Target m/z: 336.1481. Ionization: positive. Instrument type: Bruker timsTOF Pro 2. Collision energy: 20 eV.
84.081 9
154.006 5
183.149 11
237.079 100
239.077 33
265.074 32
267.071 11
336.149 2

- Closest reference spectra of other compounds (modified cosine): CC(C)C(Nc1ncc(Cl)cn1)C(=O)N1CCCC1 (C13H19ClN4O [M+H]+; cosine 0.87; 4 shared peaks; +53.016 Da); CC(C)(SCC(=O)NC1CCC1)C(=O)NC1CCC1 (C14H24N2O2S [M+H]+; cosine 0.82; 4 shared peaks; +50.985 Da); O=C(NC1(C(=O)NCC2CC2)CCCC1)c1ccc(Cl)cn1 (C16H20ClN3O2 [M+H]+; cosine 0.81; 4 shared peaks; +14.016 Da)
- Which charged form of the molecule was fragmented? [M+H]+
- Candidate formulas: C14H25NO6S (+1.7 ppm), C17H22ClN3O2 (+2.3 ppm), C12H22ClF4N3O (+6.2 ppm); 49 CHNOPSFCl formulas within 10 ppm
- Give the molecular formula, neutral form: C17H22ClN3O2
- Peak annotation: 265.074 C13H14ClN2O2+, 237.079 C12H14ClN2O+, 183.149 C10H19N2O+, 154.006 C7H5ClNO+, 84.081 C5H10N+
- Fragment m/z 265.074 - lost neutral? C4H9N
- Deduced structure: O=C(Cc1ccc(Cl)cn1)NC1(C(=O)NCC2CC2)CCCC1
